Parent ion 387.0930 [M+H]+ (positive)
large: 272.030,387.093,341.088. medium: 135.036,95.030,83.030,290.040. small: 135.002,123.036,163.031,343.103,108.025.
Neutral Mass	386.0849
Candidate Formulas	C16H9F3N8O (+1.5 ppm), C18H15FN4O3S (+2.2 ppm), C18H15F5N2S (-4.9 ppm), C11H15F4N6O3P (-5.7 ppm); 183 CHNOPSFCl formulas within 10 ppm
Formula	C18H15FN4O3S
Fragments	341.088 C17H14FN4OS+, 272.030 C13H7FN3OS+, 95.030 C6H4F+
Smiles	C1(C(=O)O)CCCN1C(=O)c1nc(-c2cccs2)n(-c2ccc(F)cc2)n1
Instrument	Bruker timsTOF Pro 2
Collision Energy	20/40/60 eV combined
Ccs	187.1
